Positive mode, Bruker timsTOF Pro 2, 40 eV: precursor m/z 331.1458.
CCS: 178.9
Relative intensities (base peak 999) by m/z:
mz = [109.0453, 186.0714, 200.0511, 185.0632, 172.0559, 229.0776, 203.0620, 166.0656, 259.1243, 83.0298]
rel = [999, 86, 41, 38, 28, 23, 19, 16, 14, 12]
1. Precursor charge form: [M+H]+
2. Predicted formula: C18H19FN2O3
3. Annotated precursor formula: C18H20FN2O3+
4. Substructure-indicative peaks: 109.0453 = fluorobenzyl
5. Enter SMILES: CC(C)CN(Cc1ccccc1F)C(=O)c1cc(C(=O)O)ccn1
6. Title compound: 2-{[(2-fluorophenyl)methyl](2-methylpropyl)carbamoyl}pyridine-4-carboxylic acid
